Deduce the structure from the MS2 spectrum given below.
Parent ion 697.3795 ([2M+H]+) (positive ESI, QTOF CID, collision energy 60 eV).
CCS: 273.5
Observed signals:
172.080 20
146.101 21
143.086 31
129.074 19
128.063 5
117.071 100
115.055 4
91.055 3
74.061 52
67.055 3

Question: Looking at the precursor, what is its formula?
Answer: C38H57N4O4S2+
Question: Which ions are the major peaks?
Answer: 172.080 C8H14NOS+; 146.101 C7H16NS+; 143.086 C11H11+; 117.071 C9H9+; 74.061 C3H8NO+
Question: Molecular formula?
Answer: C19H28N2O2S
Question: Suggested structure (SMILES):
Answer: O1CCC(NC(=O)NC2CCC(SCC)C2)CC1c1ccccc1
